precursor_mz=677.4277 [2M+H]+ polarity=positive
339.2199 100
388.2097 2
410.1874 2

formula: C20H26N4O
precursor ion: C40H53N8O2+
fragments: 339.2199 C20H27N4O+
instrument: Bruker timsTOF Pro 2
collision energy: 20 eV
ccs: 256.3
